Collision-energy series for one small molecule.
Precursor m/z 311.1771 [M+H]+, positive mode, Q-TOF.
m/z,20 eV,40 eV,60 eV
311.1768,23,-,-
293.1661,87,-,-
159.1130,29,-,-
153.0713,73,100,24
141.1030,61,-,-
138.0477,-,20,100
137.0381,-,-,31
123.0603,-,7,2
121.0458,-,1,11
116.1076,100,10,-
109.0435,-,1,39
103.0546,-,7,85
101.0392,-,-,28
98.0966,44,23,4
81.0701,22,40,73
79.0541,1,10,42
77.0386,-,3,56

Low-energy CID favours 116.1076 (C6H14NO+), whereas high-energy CID favours 138.0477 (C8H7FO+).
fragments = 293.1661 C16H22FN2O2+, 159.1130 C7H15N2O2+, 153.0713 C9H10FO+, 141.1030 C7H13N2O+, 138.0477 C8H7FO+, 121.0458 C8H6F+, 116.1076 C6H14NO+, 103.0546 C8H7+
formula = C16H23FN2O3
name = 1-[1-(4-fluoro-3-methoxyphenyl)ethyl]-3-[(3-hydroxycyclopentyl)methyl]urea
smiles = COc1cc(C(C)NC(=O)NCC2CCC(O)C2)ccc1F
